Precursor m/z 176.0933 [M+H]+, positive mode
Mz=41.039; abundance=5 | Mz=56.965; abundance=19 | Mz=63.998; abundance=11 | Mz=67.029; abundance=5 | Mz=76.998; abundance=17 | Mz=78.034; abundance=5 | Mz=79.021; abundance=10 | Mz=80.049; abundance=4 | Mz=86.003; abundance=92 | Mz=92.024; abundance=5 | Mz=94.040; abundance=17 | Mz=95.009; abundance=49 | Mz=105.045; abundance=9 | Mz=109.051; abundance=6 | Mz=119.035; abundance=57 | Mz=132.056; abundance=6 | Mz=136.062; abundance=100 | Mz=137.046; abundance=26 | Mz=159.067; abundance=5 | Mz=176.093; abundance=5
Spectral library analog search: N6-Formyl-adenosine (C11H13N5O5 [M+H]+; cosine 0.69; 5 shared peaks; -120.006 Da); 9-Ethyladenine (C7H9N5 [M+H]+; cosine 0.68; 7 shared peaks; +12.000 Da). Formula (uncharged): C8H9N5. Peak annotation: 159.067 C8H7N4+, 136.062 C5H6N5+, 119.035 C5H3N4+, 41.039 C3H5+. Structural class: Purines and purine derivatives. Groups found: imidazole; pyrimidine. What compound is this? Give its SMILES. CC=Cn1cnc2c(N)ncnc21. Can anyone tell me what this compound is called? (Z)-9-Propenyladenine. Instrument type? Orbitrap ID-X. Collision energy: 60% (normalized).
